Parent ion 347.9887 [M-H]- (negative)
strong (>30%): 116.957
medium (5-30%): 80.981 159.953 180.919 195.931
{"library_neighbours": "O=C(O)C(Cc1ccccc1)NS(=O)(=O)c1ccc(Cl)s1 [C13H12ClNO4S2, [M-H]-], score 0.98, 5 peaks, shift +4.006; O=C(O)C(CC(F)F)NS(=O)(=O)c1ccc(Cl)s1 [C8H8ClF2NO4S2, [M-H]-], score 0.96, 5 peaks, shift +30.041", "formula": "C11H12ClN3O4S2", "fragments": "159.953 C4H2NO2S2-; 116.957 C4H2ClS-; 80.981 C4HS-", "rdbe": "7", "smiles": "c1nn(C)c(C)c1C(NS(=O)(=O)c1ccc(Cl)s1)C(=O)O", "name": "2-(5-chlorothiophene-2-sulfonamido)-2-(1,5-dimethyl-1H-pyrazol-4-yl)acetic acid", "instrument": "Bruker timsTOF Pro 2", "collision_energy": "40 eV", "ccs": "168.9"}
